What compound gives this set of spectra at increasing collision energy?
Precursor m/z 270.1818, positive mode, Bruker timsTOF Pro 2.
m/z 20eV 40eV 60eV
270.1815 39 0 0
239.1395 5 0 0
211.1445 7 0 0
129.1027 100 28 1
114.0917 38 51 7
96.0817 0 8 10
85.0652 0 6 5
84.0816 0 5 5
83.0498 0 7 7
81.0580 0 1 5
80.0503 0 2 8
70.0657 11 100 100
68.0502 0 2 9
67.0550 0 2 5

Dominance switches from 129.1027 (C6H13N2O+) to 70.0657 (C4H8N+) across the collision energy range.
Adduct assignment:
[M+H]+
Anyone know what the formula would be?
C13H23N3O3
Canonical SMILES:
CNC(=O)C1CCCN1C(=O)CNCC1CCCO1
Title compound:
N-methyl-1-(2-{[(oxolan-2-yl)methyl]amino}acetyl)pyrrolidine-2-carboxamide
